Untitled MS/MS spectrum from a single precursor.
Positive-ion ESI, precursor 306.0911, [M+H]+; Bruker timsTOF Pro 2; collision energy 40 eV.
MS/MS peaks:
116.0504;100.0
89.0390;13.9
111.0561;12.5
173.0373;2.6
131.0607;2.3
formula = C14H15N3O3S
smiles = CC(C)c1cc(NS(=O)(=O)Cc2ccc(C#N)cc2)no1
name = 1-(4-cyanophenyl)-N-[5-(propan-2-yl)-1,2-oxazol-3-yl]methanesulfonamide
